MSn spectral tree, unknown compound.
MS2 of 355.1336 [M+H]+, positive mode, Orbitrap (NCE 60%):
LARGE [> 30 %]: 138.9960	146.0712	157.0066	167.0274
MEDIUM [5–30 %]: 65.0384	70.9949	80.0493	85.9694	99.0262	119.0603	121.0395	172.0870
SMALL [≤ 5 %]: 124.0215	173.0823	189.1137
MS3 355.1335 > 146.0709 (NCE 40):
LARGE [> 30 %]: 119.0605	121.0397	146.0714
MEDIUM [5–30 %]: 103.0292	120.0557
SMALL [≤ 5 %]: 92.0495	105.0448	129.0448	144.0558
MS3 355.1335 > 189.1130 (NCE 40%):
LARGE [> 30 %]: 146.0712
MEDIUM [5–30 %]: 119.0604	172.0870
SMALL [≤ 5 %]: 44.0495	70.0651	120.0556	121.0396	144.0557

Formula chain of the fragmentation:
C17H19N6OS+ -(C9H11N3OS)-> C8H8N3+
C17H19N6OS+ -(C7H6N2OS)-> C10H13N4+
formula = C17H18N6OS
smiles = N#Cc1ccc(N2CCN(C(=O)Nc3nc(C4CC4)cs3)CC2)nc1
name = 4-(5-cyanopyridin-2-yl)-N-(4-cyclopropyl-1,3-thiazol-2-yl)piperazine-1-carboxamide
